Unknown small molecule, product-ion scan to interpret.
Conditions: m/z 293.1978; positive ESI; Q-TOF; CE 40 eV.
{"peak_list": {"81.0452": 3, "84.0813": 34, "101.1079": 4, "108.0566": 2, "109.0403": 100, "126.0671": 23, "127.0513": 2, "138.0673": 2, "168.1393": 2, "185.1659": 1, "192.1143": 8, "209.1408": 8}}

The [M+H]+ assignment implies a neutral mass of 293.1978 - 1.0073 = 292.1905 Da.
Mass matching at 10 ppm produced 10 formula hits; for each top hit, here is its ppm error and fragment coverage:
C8H24N10S -0.3 ppm, 96%
C12H25FN4O3 -1.9 ppm, 98%
C15H24N4O2 +2.0 ppm, 100%
C13H29N2O3P -3.6 ppm, 45%
C10H25ClN8 +5.0 ppm, 85%
The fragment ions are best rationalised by C15H24N4O2 (delta +2.0 ppm, RDBE 6).
Subformula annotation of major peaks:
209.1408 C10H17N4O+, loss of C5H8O
192.1143 C10H14N3O+, loss of C5H11NO
126.0671 C5H8N3O+, loss of C10H17NO
109.0403 C5H5N2O+, loss of C10H20N2O
101.1079 C5H13N2+, loss of C10H12N2O2
84.0813 C5H10N+, loss of C10H15N3O2; tetrahydropyridinium (piperidine type)
81.0452 C4H5N2+, loss of C11H20N2O2
Fragment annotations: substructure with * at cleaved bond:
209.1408 *N1CCC(NC(=O)c2c[nH]c(C)n2)CC1
192.1143 *CCC(CC*)NC(=O)c1c[nH]c(C)n1
126.0671 *NC(=O)c1c[nH]c(C)n1
109.0403 *C(=O)c1c[nH]c(C)n1
Output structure Cc1nc(C(=O)NC2CCN(C(=O)CC(C)C)CC2)c[nH]1, formula C15H24N4O2.
